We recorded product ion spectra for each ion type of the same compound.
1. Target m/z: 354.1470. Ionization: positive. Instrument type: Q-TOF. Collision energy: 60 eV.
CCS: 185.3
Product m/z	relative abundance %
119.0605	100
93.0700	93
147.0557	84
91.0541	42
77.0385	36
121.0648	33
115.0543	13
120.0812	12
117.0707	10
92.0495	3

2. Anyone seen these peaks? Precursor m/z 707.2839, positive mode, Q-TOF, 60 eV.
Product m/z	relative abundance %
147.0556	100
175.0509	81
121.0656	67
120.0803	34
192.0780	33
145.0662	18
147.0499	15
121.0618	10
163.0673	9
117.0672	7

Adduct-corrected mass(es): 353.1397 from 354.1470 as [M+H]+, 353.1383 from 707.2839 as [2M+H]+.
Formula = C19H19N3O4
Fragments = from the [M+H]+ precursor, 147.0557 C8H7N2O+; 119.0605 C7H7N2+; 93.0700 C7H9+; 91.0541 C7H7+; 77.0385 C6H5+
Smiles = Cc1ccccc1C(CC(=O)O)NC(=O)Cn1c(=O)[nH]c2ccccc21
